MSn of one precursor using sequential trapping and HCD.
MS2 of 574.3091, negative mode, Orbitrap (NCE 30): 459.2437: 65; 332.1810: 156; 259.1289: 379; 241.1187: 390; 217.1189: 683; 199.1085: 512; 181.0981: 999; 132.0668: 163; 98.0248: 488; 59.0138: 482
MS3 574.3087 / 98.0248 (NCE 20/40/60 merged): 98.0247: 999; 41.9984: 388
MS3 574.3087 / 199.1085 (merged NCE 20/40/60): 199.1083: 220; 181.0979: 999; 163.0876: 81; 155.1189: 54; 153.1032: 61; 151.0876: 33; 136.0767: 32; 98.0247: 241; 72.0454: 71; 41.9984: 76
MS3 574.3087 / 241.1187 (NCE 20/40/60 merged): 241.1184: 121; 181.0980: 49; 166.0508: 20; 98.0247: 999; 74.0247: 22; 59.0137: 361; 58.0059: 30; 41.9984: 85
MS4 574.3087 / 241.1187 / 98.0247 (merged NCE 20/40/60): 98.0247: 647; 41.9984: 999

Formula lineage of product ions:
C25H44N5O10-, minus C21H40N4O8 gives C4H4NO2-
C25H44N5O10-, minus C16H29N3O7 gives C9H15N2O3-
C25H44N5O10-, minus C14H27N3O6 gives C11H17N2O4-, minus C7H13NO2 gives C4H4NO2-
Precursor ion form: [M-H]-. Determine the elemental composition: C25H45N5O10. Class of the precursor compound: Lipids and lipid-like molecules > Fatty Acyls > Fatty amides. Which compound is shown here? MFO-1. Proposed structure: CC(=O)N(O)CCCCCNC(=O)CCC(=O)N(O)CCCCCNC(=O)CCC(=O)N(O)CCCCC(=O)O.
